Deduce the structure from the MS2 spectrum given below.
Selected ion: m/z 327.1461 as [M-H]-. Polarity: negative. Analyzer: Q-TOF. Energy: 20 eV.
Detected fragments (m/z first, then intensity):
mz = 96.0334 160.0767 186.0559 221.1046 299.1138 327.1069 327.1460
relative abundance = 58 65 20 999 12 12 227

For [M-H]- the neutral molecule weighs 327.1461 + 1.0073 = 328.1534.
formula_candidates=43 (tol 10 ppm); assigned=C17H20N4O3; error=-0.5 ppm; rdbe=10
Candidate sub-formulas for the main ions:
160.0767 C10H10NO-, loss of C7H9N3O2
96.0334 C4H4N2O-, loss of C13H15N2O2
Substructures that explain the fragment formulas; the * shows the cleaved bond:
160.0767 *NC(C)c1cc2ccccc2o1
What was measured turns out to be COc1nn(C)cc1CNC(=O)NC(C)c1cc2ccccc2o1, i.e. C17H20N4O3.
